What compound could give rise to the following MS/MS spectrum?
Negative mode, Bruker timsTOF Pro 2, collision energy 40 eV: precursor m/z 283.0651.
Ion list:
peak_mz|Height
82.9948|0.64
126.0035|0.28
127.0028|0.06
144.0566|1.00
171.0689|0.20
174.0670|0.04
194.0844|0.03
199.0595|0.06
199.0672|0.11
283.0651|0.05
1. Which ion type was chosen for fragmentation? [M-H]-
2. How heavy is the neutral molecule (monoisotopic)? 284.0732
3. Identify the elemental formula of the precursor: C14H11N4OS-
4. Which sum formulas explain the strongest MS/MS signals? 171.0689 C9H7N4-, 144.0566 C8H6N3-, 126.0035 C5H4NOS-, 82.9948 C4H3S-
5. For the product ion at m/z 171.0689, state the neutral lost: C5H4OS
6. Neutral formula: C14H12N4OS
7. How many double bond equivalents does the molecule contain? 11
8. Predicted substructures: amide, benzene ring, thiophene
9. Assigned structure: O=C(NCc1nc(-c2ccccc2)n[nH]1)c1cccs1
